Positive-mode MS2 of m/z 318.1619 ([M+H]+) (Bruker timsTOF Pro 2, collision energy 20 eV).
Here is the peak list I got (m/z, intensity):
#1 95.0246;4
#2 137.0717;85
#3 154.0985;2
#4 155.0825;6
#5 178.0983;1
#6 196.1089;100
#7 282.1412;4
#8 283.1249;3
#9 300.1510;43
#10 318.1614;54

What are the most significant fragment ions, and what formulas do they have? 300.1510 C17H19FN3O+, 282.1412 C17H17FN3+, 196.1089 C9H14N3O2+. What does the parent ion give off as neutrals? H2O (water) to 300.1510, H4O2 (two waters) to 282.1412. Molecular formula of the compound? C17H20FN3O2. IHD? 9. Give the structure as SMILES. CC(C)n1cnc(C(=O)N2CC(O)CC2c2cccc(F)c2)c1.
